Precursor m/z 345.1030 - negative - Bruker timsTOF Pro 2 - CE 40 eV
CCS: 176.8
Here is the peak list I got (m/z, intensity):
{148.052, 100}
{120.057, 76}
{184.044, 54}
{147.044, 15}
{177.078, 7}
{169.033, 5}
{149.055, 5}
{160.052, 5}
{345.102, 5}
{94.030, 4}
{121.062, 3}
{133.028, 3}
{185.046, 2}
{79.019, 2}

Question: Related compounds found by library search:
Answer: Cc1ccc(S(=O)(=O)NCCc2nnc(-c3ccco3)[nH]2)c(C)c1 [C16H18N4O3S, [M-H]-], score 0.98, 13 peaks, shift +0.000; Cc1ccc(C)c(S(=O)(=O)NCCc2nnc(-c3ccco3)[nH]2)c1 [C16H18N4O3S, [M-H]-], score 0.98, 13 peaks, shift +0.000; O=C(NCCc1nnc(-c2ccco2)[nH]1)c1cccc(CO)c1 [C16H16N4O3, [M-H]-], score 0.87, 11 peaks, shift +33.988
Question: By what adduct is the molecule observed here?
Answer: [M-H]-
Question: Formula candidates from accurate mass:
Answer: C16H18N4O3S (+0.9 ppm), C15H20ClF5O (-5.8 ppm), C12H20ClN6O2P (+8.3 ppm); 89 CHNOPSFCl formulas within 10 ppm
Question: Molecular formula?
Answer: C16H18N4O3S
Question: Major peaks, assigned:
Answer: 184.044 C8H10NO2S-, 148.052 C7H6N3O-, 120.057 C6H6N3-
Question: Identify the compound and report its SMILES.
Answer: Cc1ccc(S(=O)(=O)NCCc2nnc(-c3ccco3)[nH]2)cc1C
